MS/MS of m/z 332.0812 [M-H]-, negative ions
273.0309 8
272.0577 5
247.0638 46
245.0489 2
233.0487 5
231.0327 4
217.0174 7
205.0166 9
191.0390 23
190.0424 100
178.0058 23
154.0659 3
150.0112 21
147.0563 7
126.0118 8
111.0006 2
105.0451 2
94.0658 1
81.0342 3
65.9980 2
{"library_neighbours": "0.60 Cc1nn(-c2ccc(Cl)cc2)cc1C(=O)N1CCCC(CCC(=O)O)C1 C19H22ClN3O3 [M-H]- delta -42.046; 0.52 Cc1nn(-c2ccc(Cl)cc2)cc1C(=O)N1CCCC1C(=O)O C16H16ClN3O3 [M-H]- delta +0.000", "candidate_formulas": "C11H13F2N5O5 (0.0 ppm), C16H16ClN3O3 (+1.4 ppm), C11H17Cl2N7O (+3.9 ppm); 73 CHNOPSFCl formulas within 10 ppm", "formula": "C16H16ClN3O3", "groups": "carboxylic acid; amide; benzene ring; pyrazole; aryl chloride", "smiles": "Cc1nn(-c2ccc(Cl)cc2)cc1C(=O)N(CC(=O)O)C1CC1", "instrument": "Bruker timsTOF Pro 2", "collision_energy": "40 eV", "ccs": "180.9"}
